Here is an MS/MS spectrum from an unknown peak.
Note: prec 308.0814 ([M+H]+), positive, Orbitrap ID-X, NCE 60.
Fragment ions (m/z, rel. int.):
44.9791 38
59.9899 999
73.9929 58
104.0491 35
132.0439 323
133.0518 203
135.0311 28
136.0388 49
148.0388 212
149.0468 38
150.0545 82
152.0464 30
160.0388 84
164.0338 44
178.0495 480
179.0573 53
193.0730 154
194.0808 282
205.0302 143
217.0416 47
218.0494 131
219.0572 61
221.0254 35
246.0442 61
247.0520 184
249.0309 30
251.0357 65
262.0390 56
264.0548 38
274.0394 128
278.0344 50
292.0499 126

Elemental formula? C12H13N5O3S. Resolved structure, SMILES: COc1cc(-c2nnc3sc(N)nn23)cc(OC)c1OC.
